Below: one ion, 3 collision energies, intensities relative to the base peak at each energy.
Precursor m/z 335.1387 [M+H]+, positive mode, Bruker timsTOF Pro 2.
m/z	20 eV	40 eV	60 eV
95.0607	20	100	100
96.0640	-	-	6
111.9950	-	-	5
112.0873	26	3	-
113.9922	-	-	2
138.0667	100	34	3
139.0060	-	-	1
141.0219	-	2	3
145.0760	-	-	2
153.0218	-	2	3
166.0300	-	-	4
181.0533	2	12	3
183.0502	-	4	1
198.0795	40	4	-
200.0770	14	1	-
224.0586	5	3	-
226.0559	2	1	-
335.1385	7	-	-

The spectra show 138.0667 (C6H8N3O+) as the strongest signal at low energy, with 95.0607 (C5H7N2+) taking its place at high energy.
{"fragments": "198.0795 C9H13ClN3+; 181.0533 C9H10ClN2+; 138.0667 C6H8N3O+; 112.0873 C5H10N3+; 95.0607 C5H7N2+", "formula": "C15H19ClN6O", "smiles": "C(=O)(NCc1nccn1C)NC1CCN(c2ncccc2Cl)C1", "name": "1-[1-(3-chloropyridin-2-yl)pyrrolidin-3-yl]-3-[(1-methyl-1H-imidazol-2-yl)methyl]urea"}
